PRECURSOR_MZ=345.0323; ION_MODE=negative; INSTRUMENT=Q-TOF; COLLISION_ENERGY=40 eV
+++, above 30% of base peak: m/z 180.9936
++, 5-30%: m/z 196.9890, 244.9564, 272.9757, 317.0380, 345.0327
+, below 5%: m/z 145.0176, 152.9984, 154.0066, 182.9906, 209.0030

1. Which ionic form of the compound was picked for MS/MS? [M-H]-
2. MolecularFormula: C13H15ClN2O5S
3. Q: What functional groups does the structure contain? lactam; alcohol; sulfonamide; benzene ring; aryl chloride
4. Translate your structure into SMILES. c1(Cl)cc2c(cc1S(=O)(=O)N1CCC1(C)CO)OCC(=O)N2
